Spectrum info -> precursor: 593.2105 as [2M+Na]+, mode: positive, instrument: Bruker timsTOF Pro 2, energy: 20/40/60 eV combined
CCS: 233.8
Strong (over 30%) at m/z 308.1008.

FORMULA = C15H15N3O3
